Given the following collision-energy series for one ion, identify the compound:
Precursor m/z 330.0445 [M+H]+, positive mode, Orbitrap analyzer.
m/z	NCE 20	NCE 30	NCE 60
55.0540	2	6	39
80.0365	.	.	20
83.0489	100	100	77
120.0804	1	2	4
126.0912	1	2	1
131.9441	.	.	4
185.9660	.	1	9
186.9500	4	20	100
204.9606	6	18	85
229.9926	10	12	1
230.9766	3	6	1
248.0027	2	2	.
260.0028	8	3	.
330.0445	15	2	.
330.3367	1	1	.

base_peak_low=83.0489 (C5H7O+); base_peak_high=186.9500 (C5H4BrN2O+)
Determine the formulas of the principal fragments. 229.9926 C7H9BrN3O+, 186.9500 C5H4BrN2O+, 83.0489 C5H7O+, 80.0365 C4H4N2+, 55.0540 C4H7+. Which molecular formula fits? C12H16BrN3O3. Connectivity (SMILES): Cn1cc(Br)c(C(=O)N2CCOC3(CCOC3)C2)n1.
